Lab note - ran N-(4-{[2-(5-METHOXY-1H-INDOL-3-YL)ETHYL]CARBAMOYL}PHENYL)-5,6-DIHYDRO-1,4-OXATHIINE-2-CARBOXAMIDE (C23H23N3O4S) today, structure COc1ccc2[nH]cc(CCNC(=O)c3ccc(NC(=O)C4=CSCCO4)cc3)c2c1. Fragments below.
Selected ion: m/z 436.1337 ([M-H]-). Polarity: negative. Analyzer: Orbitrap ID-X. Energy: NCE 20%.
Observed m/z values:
72.975 14 C2HOS-
308.140 2 C18H18N3O2-
334.119 20 C19H16N3O3-
365.132 5
436.133 100 C23H22N3O4S-
